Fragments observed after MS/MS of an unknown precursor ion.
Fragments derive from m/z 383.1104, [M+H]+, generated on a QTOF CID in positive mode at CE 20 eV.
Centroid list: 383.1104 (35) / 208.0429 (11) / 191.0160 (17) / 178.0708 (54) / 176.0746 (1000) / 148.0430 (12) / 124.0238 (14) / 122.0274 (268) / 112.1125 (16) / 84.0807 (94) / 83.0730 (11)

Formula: C17H22N2O4S2
Smiles: CCS(=O)(=O)N1CCC(NS(=O)(=O)c2ccc3ccccc3c2)CC1
Name: N-[1-(ethanesulfonyl)piperidin-4-yl]naphthalene-2-sulfonamide
